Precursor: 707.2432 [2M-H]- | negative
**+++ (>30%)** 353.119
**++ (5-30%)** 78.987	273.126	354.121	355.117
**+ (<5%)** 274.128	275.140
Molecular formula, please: C16H22N2O5S. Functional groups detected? carboxylic acid, amide, sulfonamide, benzene ring, piperidine. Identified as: 3-{2-[(1-methanesulfonylpiperidin-2-yl)formamido]ethyl}benzoic acid. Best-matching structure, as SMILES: CS(=O)(=O)N1CCCCC1C(=O)NCCc1cccc(C(=O)O)c1. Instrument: Bruker timsTOF Pro 2. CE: stepped 20/40/60 eV. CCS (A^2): 253.0.
